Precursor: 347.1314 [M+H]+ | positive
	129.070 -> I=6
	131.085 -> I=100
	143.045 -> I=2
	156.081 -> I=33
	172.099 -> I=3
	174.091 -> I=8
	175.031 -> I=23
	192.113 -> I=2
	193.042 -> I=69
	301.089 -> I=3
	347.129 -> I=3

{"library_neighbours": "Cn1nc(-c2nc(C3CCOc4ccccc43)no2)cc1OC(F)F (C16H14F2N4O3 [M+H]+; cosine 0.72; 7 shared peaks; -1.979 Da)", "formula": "C17H16F2N4O2", "precursor_ion": "C17H17F2N4O2+", "fragments": "172.099 C11H12N2+; 131.085 C10H11+; 129.070 C10H9+", "smiles": "Cn1nc(-c2nc(C3CCCc4ccccc43)no2)cc1OC(F)F", "instrument": "Orbitrap ID-X", "collision_energy": "NCE 30%"}
